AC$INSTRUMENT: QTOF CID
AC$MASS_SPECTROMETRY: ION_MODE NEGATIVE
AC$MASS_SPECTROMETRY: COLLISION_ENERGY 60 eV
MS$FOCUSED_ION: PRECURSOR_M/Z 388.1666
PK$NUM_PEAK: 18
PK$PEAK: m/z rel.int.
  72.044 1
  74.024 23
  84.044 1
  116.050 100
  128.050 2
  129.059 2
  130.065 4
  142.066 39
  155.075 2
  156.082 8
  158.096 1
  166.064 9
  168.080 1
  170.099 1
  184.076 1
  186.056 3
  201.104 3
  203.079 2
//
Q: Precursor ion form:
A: [M-H]-
Q: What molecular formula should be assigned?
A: C23H23N3O3
Q: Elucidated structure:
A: O=C(CCCc1c[nH]c2ccccc12)NC(Cc1c[nH]c2ccccc12)C(=O)O
Q: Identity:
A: 3-(1H-indol-3-yl)-2-[4-(1H-indol-3-yl)butanamido]propanoic acid
